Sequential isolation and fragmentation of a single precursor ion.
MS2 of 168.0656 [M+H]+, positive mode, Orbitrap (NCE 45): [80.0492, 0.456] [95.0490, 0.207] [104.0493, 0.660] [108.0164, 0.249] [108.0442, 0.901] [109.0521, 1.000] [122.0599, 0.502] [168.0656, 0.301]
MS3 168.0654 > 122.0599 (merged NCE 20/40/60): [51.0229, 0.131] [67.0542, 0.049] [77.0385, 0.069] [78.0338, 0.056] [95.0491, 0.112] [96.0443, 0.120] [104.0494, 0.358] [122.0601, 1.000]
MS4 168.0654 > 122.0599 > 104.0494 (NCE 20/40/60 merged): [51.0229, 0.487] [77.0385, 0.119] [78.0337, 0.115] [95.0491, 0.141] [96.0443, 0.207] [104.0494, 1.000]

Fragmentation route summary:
C8H10NO3+ -(CH2O2)-> C7H8NO+ -(H2O)-> C7H6N+
From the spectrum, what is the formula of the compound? C8H9NO3
Suggested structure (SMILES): O=C(O)CCc1ccc(=O)[nH]c1
